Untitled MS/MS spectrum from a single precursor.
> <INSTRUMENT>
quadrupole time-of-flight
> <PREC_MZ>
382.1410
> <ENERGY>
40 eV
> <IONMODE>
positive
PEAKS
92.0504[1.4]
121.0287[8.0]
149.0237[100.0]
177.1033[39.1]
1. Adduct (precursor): [M+H]+
2. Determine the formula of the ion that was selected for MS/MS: C20H20N3O5+
3. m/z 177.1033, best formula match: C10H13N2O+
4. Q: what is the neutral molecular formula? C20H19N3O5
5. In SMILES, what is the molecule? O=C(CNC(=O)c1ccc2c(c1)OCO2)Nc1cccc(N2CCCC2=O)c1
